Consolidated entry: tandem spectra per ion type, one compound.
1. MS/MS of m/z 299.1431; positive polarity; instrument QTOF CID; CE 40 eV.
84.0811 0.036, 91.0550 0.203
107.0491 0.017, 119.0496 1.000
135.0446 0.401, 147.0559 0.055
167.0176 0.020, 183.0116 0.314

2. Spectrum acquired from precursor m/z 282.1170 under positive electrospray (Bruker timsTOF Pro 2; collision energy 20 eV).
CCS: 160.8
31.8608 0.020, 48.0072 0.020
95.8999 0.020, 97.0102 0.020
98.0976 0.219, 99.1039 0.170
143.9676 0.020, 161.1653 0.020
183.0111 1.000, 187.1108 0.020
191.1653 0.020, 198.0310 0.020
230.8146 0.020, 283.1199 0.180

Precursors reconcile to 298.1358 from 299.1431 as [M+H]+, 298.1363 from 282.1170 as [M+H-NH3]+.
- Which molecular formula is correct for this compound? C14H22N2O3S
- Which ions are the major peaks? from the [M+H-NH3]+ precursor, 183.0111 C8H7O3S+; 99.1039 C6H13N+; 98.0976 C6H12N+
- Structure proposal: CCC(N)(CC)CNS(=O)(=O)c1ccc2c(c1)CCO2
